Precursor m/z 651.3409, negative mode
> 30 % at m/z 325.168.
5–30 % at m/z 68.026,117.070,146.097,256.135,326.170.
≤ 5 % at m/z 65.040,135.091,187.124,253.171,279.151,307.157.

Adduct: [2M-H]-
Neutral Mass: 326.1743
Formula: C18H22N4O2
Fragments: 325.168 C18H21N4O2-, 256.135 C16H18NO2-, 146.097 C10H12N-, 117.070 C9H9-, 68.026 C2H2N3-
Groups: carboxylic acid; secondary amine; benzene ring
Smiles: C1(C(=O)O)CC(NCc2ccc(C3CC3)cc2)C(n2ccnn2)C1
Instrument: Bruker timsTOF Pro 2
Collision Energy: 60 eV
Ccs: 255.9
